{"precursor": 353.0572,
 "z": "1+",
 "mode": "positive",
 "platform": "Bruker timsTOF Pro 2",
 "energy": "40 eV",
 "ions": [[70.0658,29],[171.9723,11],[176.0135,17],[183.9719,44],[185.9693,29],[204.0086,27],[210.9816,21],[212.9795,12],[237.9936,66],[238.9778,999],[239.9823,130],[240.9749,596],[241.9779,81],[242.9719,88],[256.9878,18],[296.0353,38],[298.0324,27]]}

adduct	[M+H]+
formula	C15H14Cl2N4O2
fragments	296.0353 C13H12Cl2N3O+, 238.9778 C10H5Cl2N2O+, 237.9936 C10H6Cl2N3+
smiles	CC1CN(C(=O)c2cn(-c3ccc(Cl)c(Cl)c3)cn2)CC(=O)N1
